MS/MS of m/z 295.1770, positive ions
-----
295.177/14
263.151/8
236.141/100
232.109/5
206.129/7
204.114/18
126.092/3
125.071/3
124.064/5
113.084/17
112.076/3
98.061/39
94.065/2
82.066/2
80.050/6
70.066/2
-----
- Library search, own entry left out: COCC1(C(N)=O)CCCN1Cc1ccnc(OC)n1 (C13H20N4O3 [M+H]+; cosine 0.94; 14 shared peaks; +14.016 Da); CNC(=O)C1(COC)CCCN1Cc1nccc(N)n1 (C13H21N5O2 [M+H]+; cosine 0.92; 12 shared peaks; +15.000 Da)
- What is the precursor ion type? [M+H]+
- So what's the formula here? C14H22N4O3
- Major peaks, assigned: 236.141 C12H18N3O2+; 204.114 C11H14N3O+; 98.061 C5H8NO+
- Structure, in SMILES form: CNC(=O)C1(COC)CCCN1Cc1ccnc(OC)n1
- Instrument: Bruker timsTOF Pro 2
- Which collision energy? stepped 20/40/60 eV
- Collision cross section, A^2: 167.8
